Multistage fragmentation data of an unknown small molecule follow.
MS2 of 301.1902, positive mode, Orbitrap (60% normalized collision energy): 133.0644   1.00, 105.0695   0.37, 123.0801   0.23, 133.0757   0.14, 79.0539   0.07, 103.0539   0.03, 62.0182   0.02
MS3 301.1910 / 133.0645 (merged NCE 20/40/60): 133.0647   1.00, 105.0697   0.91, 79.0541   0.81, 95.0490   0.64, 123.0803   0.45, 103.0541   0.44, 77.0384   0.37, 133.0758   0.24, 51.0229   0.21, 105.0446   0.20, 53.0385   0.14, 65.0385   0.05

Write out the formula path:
C18H25N2O2+, minus C9H16N2O gives C9H9O+
adduct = [M+H]+
formula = C18H24N2O2
name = N-cyclopropyl-1-(3,5-dimethylbenzoyl)piperidine-3-carboxamide
smiles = Cc1cc(C)cc(C(=O)N2CCCC(C(=O)NC3CC3)C2)c1
